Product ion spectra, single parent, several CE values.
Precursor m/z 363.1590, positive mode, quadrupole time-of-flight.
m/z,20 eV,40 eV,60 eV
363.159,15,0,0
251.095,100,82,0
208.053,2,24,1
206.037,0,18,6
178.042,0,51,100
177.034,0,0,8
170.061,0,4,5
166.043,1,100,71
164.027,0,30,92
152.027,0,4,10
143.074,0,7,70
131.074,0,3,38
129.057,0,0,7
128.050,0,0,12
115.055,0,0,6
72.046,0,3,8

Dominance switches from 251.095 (C13H16ClN2O+) to 178.042 (C10H9ClN+) across the collision energy range.
ADDUCT: [M+H]+
FRAGMENTS: 251.095 C13H16ClN2O+, 208.053 C11H11ClNO+, 206.037 C11H9ClNO+, 178.042 C10H9ClN+, 166.043 C9H9ClN+, 164.027 C9H7ClN+, 152.027 C8H7ClN+, 143.074 C10H9N+
FORMULA: C18H23ClN4O2
SMILES: C(c1nnc(C(C)C)o1)N1CC(CC(=O)N(C)C)c2cc(Cl)ccc21
NAME: 2-(5-chloro-1-{[5-(propan-2-yl)-1,3,4-oxadiazol-2-yl]methyl}-2,3-dihydro-1H-indol-3-yl)-N,N-dimethylacetamide
